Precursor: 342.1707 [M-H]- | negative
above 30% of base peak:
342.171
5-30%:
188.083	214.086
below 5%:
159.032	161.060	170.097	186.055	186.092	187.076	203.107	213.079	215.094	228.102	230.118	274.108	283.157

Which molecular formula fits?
C20H25NO4
Assign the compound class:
Benzenoids > Phenol ethers > Anisoles
Detected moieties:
carboxylic acid; methoxy; nitrile; benzene ring
Output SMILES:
COc1ccc(C2(C#N)CCC(C(=O)O)CC2)cc1OC1CCCC1
Name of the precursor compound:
Cilomilast
MS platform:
Orbitrap ID-X
Which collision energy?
stepped or merged NCE 20/45/60
